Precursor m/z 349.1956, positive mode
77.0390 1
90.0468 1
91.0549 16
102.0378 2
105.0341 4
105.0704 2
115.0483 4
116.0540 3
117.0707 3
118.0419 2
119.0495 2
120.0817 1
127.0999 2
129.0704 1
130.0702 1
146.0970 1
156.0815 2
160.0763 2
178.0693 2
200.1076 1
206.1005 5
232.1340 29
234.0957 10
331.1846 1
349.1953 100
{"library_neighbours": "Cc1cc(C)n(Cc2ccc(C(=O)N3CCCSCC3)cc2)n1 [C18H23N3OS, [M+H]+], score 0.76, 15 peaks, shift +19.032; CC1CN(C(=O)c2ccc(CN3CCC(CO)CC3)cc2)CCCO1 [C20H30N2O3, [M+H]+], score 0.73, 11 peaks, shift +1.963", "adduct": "[M+H]+", "formula": "C19H28N2O2S", "diagnostic_ions": "105.0341 = benzoyl; 91.0549 = benzyl/tropylium", "smiles": "C(=O)(c1ccc(CN2CCC(CO)CC2)cc1)N1CCCSCC1", "instrument": "Bruker timsTOF Pro 2", "collision_energy": "20/40/60 eV combined", "ccs": "192.7"}
